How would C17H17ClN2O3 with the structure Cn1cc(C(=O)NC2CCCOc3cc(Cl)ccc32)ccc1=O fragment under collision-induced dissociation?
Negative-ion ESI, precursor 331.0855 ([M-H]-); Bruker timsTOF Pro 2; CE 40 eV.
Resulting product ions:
107.0378 [5%]
108.0457 [28%] [C6H6NO-]
126.9958 [100%] [C6H4ClO-]
151.0512 [23%] [C7H7N2O2-]
154.0068 [9%] [C7H5ClNO-]
162.0446 [13%]
179.0273 [29%] [C10H8ClO-]
193.9997 [8%] [C9H5ClNO2-]
254.0692 [14%] [C14H10N2O3-]
Ion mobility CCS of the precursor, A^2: 182.3
